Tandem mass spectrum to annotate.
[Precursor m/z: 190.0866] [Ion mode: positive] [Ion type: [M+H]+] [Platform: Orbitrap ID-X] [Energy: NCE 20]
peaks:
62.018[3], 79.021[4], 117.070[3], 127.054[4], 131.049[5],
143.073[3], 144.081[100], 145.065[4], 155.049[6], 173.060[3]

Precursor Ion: C11H12NO2+
Fragments: 155.049 C11H7O+, 145.065 C10H9O+, 144.081 C10H10N+, 131.049 C9H7O+, 127.054 C10H7+
Formula: C11H11NO2
Rdbe: 7
Groups: carboxylic acid; primary amine; benzene ring; alkyne
Smiles: C#Cc1ccc(CC(N)C(=O)O)cc1
